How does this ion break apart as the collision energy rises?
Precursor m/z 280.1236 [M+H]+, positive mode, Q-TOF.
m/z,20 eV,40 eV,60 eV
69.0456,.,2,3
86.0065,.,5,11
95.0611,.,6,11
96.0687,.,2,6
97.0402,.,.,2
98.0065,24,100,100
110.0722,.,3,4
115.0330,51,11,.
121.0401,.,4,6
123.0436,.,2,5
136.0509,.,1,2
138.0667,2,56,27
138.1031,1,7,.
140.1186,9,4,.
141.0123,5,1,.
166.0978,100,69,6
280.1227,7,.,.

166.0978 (C8H12N3O+) rules the low-energy spectrum, and 98.0065 (C4H4NS+) rules the high-energy one.
{"formula": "C12H17N5OS", "smiles": "CCn1nc(C)c(NC(=O)NCc2nccs2)c1C"}
